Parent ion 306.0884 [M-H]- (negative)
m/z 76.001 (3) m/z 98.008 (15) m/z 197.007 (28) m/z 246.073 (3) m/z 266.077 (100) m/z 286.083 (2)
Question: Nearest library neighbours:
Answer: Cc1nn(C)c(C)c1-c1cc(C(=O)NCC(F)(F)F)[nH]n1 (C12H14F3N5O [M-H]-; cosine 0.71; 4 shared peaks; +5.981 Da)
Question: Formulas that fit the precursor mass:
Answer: C12H16F3N3OS (-3.1 ppm), C15H10FN7 (-8.1 ppm), C11H21ClF3NOS (-9.0 ppm); 48 CHNOPSFCl formulas within 10 ppm
Question: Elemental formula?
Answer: C12H16F3N3OS
Question: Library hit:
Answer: 3-(1-ethylcyclopropyl)-1-[2,2,2-trifluoro-1-(4-methyl-1,3-thiazol-2-yl)ethyl]urea
Question: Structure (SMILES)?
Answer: CCC1(NC(=O)NC(c2nc(C)cs2)C(F)(F)F)CC1
Question: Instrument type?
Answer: Bruker timsTOF Pro 2
Question: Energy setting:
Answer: 20 eV
Question: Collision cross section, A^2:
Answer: 167.0
